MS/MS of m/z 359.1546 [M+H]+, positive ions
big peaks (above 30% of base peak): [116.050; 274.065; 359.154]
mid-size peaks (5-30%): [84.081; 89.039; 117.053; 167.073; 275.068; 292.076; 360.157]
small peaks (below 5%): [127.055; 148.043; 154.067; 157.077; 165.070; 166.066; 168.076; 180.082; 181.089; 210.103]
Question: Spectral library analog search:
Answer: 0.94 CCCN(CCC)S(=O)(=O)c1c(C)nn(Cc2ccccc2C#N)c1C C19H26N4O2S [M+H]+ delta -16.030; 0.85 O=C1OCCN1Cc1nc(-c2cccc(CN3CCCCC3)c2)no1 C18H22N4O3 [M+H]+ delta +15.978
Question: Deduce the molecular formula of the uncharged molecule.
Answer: C18H22N4O2S
Question: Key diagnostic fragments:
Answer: 84.081 = tetrahydropyridinium (piperidine type)
Question: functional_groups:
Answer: nitrile; sulfonamide; benzene ring; piperidine; pyrazole
Question: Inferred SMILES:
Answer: Cc1nn(Cc2ccccc2C#N)c(C)c1S(=O)(=O)N1CCCCC1
Question: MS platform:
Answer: Bruker timsTOF Pro 2
Question: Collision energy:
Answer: 20/40/60 eV combined
